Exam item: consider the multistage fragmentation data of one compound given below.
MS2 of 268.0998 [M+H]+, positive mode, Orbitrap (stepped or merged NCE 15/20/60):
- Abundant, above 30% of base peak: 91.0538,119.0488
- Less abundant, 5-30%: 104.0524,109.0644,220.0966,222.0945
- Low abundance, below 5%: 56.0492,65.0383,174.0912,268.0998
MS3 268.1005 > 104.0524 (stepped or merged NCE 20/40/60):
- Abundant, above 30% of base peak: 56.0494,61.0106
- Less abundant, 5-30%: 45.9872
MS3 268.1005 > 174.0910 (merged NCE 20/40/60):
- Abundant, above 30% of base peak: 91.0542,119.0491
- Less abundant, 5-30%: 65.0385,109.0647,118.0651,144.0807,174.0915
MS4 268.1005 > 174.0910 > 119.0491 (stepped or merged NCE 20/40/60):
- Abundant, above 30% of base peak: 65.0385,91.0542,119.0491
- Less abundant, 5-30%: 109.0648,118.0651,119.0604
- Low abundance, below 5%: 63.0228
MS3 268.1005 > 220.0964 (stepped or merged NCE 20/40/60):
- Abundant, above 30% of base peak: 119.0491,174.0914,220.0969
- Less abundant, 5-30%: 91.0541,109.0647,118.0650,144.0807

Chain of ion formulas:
C13H18NO3S+ -(C9H8O3)-> C4H10NS+
C13H18NO3S+ -(C2H6O2S)-> C11H12NO+ -(C3H5N)-> C8H7O+
C13H18NO3S+ -(CH4S)-> C12H14NO3+
Q: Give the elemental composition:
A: C13H17NO3S
Q: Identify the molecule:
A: methyl-N-(4-methylbenzoyl)homocysteine
Q: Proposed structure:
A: CSCCC(NC(=O)c1ccc(C)cc1)C(=O)O
